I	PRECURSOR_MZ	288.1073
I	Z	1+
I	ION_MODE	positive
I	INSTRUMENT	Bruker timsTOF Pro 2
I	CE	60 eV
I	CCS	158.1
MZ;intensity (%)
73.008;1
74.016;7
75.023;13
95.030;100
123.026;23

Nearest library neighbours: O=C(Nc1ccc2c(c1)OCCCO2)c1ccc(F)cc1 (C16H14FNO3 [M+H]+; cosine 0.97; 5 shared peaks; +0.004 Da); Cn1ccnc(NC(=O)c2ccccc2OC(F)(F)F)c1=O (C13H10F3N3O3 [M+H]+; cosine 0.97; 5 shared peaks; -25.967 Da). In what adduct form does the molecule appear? [M+H]+. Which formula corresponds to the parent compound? C13H18FNO3S. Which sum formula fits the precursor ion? C13H19FNO3S+. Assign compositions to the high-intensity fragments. 95.030 C6H4F+, 75.023 C6H3+. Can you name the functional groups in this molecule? amide, sulfone, benzene ring, aryl fluoride. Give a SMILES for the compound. CCS(=O)(=O)CC(C)N(C)C(=O)c1cccc(F)c1.
